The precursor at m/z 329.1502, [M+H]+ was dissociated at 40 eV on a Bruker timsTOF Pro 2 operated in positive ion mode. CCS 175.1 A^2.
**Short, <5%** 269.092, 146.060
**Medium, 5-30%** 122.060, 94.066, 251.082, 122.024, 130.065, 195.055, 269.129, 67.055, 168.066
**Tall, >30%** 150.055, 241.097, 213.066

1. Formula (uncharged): C18H20N2O4
2. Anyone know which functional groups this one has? ester; amide; methoxy; benzene ring
3. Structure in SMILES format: CCN(C(=O)c1coc(C2CCC2)n1)c1ccccc1C(=O)OC
